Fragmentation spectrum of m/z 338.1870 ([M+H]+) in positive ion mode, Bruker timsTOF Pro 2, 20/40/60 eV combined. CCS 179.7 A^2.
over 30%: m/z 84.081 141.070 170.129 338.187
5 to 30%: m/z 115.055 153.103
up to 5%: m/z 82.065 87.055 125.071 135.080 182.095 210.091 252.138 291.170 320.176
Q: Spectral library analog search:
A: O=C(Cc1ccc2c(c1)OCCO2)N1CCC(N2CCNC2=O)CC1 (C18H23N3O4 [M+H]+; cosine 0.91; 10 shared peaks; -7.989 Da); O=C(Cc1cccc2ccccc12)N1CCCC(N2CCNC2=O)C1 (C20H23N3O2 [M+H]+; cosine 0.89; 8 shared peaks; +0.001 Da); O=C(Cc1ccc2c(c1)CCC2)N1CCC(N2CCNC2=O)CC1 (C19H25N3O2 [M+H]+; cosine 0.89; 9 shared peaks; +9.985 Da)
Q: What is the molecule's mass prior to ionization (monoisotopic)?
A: 337.1790
Q: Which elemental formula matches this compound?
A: C20H23N3O2
Q: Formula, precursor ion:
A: C20H24N3O2+
Q: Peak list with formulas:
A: 252.138 C17H18NO+, 170.129 C8H16N3O+, 153.103 C8H13N2O+, 141.070 C11H9+, 125.071 C6H9N2O+, 87.055 C3H7N2O+, 84.081 C5H10N+
Q: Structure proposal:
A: O=C(Cc1cccc2ccccc12)N1CCC(N2CCNC2=O)CC1
Q: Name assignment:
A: 1-{1-[2-(naphthalen-1-yl)acetyl]piperidin-4-yl}imidazolidin-2-one
